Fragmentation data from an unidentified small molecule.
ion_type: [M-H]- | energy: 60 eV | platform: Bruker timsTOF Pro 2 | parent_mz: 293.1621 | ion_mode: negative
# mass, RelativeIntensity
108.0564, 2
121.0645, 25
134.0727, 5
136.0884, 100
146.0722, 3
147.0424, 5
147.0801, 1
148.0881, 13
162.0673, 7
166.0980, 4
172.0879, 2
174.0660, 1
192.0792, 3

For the [M-H]- case the neutral comes to 293.1621 + 1.0073 = 294.1694 Da.
15 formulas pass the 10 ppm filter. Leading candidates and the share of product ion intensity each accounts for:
C14H22N4O3 +0.6 ppm, 100%
C12H19FN8 -7.8 ppm, 98%
C10H18N10O +9.8 ppm, 98%
The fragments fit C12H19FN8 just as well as C14H22N4O3, but the true formula is C14H22N4O3 (+0.6 ppm, RDBE 6).
Product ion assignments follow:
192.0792 C9H10N3O2-, loss of C5H11NO
166.0980 C8H12N3O-, loss of C6H9NO2
162.0673 C8H8N3O-, loss of C6H13NO2
148.0881 C8H10N3-, loss of C6H11NO3
136.0884 C7H10N3-, loss of C7H11NO3
134.0727 C7H8N3-, loss of C7H13NO3
Likely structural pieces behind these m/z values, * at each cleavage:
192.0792 *C(=O)Nc1cc(C2CCOCC2)[nH]n1
166.0980 *Nc1cc(C2CCOCC2)[nH]n1
Identified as O=C(CC1COCCN1)Nc1cc(C2CCOCC2)[nH]n1 (molecular formula C14H22N4O3).
